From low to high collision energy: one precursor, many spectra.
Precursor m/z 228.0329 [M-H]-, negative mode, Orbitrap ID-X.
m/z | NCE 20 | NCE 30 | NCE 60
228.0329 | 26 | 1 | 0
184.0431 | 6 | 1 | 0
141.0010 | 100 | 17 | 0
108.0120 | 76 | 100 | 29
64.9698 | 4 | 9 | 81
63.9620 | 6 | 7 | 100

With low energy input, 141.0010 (C6H5O2S-) is the prominent product ion; with high energy input, 63.9620 (O2S-) is.
1. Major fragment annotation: 141.0010 C6H5O2S-; 108.0120 C2H6NO2S-; 64.9698 HO2S-; 63.9620 O2S-
2. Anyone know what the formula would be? C9H11NO4S
3. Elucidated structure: CN(C)S(=O)(=O)c1cccc(C(=O)O)c1
